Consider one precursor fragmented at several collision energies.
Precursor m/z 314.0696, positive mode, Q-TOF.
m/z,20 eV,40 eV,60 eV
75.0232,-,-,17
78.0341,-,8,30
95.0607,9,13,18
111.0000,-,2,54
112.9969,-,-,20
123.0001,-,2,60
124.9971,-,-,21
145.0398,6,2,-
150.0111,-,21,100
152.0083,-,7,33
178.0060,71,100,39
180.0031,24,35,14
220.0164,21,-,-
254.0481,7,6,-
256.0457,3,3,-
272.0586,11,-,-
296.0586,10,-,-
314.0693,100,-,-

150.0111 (C8H5ClN+) becomes the base peak at high energy, while 314.0693 (C16H13ClN3O2+) holds that role at low energy.
Adduct	[M+H]+
Fragments	272.0586 C14H11ClN3O+, 220.0164 C11H7ClNO2+, 178.0060 C9H5ClNO+, 150.0111 C8H5ClN+, 111.0000 C6H4Cl+, 95.0607 C5H7N2+, 78.0341 C5H4N+, 75.0232 C6H3+
Formula	C16H12ClN3O2
Smiles	Clc1ccccc1-c1noc(C)c1C(=O)Nc1ccccn1
